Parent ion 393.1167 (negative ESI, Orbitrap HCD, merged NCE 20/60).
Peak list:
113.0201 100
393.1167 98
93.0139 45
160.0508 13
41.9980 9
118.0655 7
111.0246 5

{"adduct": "[M-H]-", "neutral_mass": "394.1241", "precursor_ion": "C21H15F2N4O2-", "fragments": "160.0508 C8H6N3O-; 118.0655 C8H8N-; 113.0201 C6H3F2-; 93.0139 C6H2F-; 41.9980 CNO-", "diagnostic_ions": "41.9980 = cyanate", "formula": "C21H16F2N4O2", "rdbe": "15", "groups": "amide; urea; benzene ring; pyridine; aryl fluoride", "smiles": "O=C(Nc1ccc(N2CCN(c3ccccc3)C2=O)nc1)c1cc(F)cc(F)c1", "name": "3,5-DIFLUORO-N-[6-(2-OXO-3-PHENYLIMIDAZOLIDIN-1-YL)PYRIDIN-3-YL]BENZAMIDE"}
